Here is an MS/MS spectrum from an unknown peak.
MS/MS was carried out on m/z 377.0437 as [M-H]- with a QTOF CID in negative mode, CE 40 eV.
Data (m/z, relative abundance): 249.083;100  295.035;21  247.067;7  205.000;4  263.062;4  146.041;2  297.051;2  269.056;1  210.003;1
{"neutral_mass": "378.0508", "precursor_ion": "C17H14FN2O3S2-", "fragments": "295.035 C16H8FN2OS-", "formula": "C17H15FN2O3S2", "rdbe": "11", "groups": "aniline nitrogen, sulfonamide, benzene ring, pyridine, aryl fluoride", "smiles": "CS(=O)Cc1ccccc1NS(=O)(=O)c1ccc(F)c2ncccc12"}
